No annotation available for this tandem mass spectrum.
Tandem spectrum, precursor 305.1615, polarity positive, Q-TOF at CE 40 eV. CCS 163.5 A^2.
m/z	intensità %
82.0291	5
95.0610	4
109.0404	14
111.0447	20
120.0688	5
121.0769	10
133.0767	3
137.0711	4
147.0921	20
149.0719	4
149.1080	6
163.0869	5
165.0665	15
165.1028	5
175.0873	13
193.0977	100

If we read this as [M+H]+, the neutral should be 305.1615 - 1.0073 = 304.1542 Da.
With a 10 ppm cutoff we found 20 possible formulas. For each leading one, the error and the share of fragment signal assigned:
C15H20N4O3 +2.2 ppm, 100%
C9H21N8O2P +5.6 ppm, 100%
C10H18F2N8O -9.7 ppm, 79%
Candidate C15H20N4O3 preferred (+2.2 ppm, RDBE 8); candidates such as C9H21N8O2P achieve the same coverage only with more heteroatom kinds.
Peak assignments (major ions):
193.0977 C10H13N2O2+, loss of C5H8N2O
165.0665 C8H9N2O2+, loss of C7H12N2O
147.0921 C9H11N2+, loss of C6H10N2O3
111.0447 C6H7O2+, loss of C9H14N4O
109.0404 C5H5N2O+, loss of C10H16N2O2
Pretty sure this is C(=O)(C1CCCOC1c1nccn1C)N(C)Cc1ccon1 - formula checks out as C15H20N4O3.
